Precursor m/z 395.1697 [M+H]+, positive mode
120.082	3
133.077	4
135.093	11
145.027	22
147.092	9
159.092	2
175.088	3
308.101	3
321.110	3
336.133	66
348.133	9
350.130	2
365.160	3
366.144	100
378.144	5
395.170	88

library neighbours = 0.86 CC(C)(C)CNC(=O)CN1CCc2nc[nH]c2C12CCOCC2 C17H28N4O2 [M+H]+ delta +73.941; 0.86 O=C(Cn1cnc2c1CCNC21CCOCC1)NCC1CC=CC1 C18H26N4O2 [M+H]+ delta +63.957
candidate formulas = C12H21F3N10S (+0.2 ppm), C19H21F3N4O2 (+1.9 ppm), C14H24F2N6O3S (+6.5 ppm), C12H26F3N4O5P (+7.9 ppm); 121 CHNOPSFCl formulas within 10 ppm
formula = C19H21F3N4O2
fragments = 378.144 C19H19F3N3O2+, 366.144 C18H19F3N3O2+, 348.133 C18H17F3N3O+, 336.133 C17H17F3N3O+, 145.027 C7H4F3+
rdbe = 10
smiles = O=C(Cn1cnc2c1CCNC21CCOCC1)NCc1c(F)cc(F)cc1F
instrument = Bruker timsTOF Pro 2
collision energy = 20/40/60 eV combined
ccs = 194.7
